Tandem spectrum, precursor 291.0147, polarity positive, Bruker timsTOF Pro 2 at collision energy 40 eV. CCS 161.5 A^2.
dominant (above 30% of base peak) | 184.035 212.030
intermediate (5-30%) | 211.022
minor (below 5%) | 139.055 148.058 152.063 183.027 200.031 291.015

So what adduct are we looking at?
[M+H-H2O]+
Composition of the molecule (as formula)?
C14H12O4S2
Functional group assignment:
carboxylic acid; benzene ring
Identity:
2-[(4-methanesulfonylphenyl)sulfanyl]benzoic acid
SMILES:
S(C)(=O)(=O)c1ccc(Sc2ccccc2C(=O)O)cc1
